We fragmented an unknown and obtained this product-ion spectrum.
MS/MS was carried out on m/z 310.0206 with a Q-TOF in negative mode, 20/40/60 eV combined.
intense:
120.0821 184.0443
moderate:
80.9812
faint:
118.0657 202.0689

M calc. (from [M-H]-): 310.0206 + 1.0073 = 311.0279 Da
The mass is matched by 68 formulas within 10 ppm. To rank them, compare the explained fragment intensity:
C10H11F2NO6S +1.2 ppm, 100%
C13H13NO4S2 -2.3 ppm, 100%
C7H12F3NO7S -2.5 ppm, 100%
Parsimony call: C13H13NO4S2 (-2.3 ppm, RDBE 8) beats C10H11F2NO6S, which covers the fragments equally but needs more heteroatom kinds.
Which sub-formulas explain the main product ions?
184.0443 C8H10NO2S-, loss of C5H2O2S
120.0821 C8H10N-, loss of C5H2O4S2
80.9812 C4HS-, loss of C9H11NO4S
Putative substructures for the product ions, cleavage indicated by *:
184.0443 *S(=O)(=O)N(C)c1cccc(C)c1
120.0821 *N(C)c1cccc(C)c1
80.9812 *c1csc(*)c1
Annotated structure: 5-[methyl(3-methylphenyl)sulfamoyl]thiophene-3-carboxylic acid (C13H13NO4S2), Cc1cccc(N(C)S(=O)(=O)c2cc(C(=O)O)cs2)c1
